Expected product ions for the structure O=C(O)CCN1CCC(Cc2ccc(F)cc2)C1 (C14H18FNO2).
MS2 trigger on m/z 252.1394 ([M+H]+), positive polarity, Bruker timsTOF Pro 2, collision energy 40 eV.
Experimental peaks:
82.0658,"10" C5H8N+|83.0733,"13" C5H9N+|109.0452,"49" C7H6F+|121.0452,"2" C8H6F+|129.0704,"8" C10H9+|134.0529,"5" C9H7F+|135.0602,"3" C9H8F+|147.0608,"6" C10H8F+|149.0765,"100" C10H10F+|192.1189,"28" C12H15FN+
